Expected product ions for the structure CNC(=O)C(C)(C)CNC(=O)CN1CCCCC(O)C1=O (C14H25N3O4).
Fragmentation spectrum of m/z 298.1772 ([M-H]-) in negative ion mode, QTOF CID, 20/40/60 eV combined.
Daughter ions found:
strong (>30%): 270.1824 298.1779
medium (5-30%): 100.0769 129.1030 186.1243 252.1710 268.1672
weak (<5%): 142.0876
Ion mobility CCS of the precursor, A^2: 174.3
